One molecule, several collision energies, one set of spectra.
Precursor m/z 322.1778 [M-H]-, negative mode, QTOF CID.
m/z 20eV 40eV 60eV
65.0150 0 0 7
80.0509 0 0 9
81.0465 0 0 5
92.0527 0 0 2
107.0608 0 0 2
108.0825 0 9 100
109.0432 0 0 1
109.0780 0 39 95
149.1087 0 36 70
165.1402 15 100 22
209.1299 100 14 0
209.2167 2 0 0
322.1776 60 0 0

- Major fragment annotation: 165.1402 C10H17N2-, 149.1087 C9H13N2-, 109.0780 C6H9N2-, 108.0825 C7H10N-
- Formula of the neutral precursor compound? C16H25N3O4
- Write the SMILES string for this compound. CC(C)c1cc(C(=O)N2CCOCC2C(=O)O)nn1C(C)(C)C
- Which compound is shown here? 4-[1-tert-butyl-5-(propan-2-yl)-1H-pyrazole-3-carbonyl]morpholine-3-carboxylic acid
